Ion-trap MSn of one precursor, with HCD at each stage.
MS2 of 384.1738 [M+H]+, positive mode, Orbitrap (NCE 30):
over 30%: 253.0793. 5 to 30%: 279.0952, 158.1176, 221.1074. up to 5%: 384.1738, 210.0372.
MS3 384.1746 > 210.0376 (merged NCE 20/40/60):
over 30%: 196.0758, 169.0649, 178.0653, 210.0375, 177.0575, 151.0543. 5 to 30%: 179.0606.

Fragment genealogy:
C21H26N3O2S+ -(C8H18N2O2)-> C13H8NS+
Formula	C21H25N3O2S
Name	quetiapine
Smiles	OCCOCCN1CCN(C2=Nc3ccccc3Sc3ccccc32)CC1
